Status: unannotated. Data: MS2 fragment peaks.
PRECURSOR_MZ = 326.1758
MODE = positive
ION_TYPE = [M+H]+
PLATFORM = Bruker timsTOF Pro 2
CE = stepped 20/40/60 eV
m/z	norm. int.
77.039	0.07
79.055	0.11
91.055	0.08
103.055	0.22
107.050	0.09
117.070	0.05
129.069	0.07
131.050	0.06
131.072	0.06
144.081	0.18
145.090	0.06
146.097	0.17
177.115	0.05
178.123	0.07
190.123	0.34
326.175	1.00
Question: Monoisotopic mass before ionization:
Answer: 325.1678
Question: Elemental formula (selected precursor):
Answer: C20H24NO3+
Question: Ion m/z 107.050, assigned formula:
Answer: C7H7O+
Question: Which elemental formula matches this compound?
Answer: C20H23NO3
Question: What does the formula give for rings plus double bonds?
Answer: 10
Question: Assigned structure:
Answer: CC1(c2ccccc2)CN(C(=O)C(CO)c2ccccc2)CCO1
